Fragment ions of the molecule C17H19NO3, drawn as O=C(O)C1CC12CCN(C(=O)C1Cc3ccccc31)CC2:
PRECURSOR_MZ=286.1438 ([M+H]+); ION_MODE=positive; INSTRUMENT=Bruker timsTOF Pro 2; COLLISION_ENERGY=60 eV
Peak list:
77.0391 69 C6H5+
79.0547 35 C6H7+
81.0706 4 C6H9+
90.0473 6 C7H6+
91.0547 28 C7H7+
93.0580 7 C6H7N+
93.0704 11 C7H9+
103.0548 43 C8H7+
105.0704 100 C8H9+
115.0549 19 C9H7+
117.0577 35 C8H7N+
128.0630 5
129.0697 4
130.0653 7 C9H8N+
131.0497 5 C9H7O+
131.0728 6 C9H9N+
132.0568 6 C9H8O+
132.0808 12 C9H10N+
142.0655 5 C10H8N+
144.0810 5 C10H10N+
